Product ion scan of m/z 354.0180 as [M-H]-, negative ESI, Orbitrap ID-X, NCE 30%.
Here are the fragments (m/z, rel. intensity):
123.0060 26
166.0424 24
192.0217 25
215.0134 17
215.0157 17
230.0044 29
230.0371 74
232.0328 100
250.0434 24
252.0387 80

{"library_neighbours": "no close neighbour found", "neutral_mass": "355.0257", "formula": "C13H13ClF3NO3S", "smiles": "c12ccc(Cl)cc1C(N(C)C(=O)CCC(F)(F)F)CS2(=O)=O"}
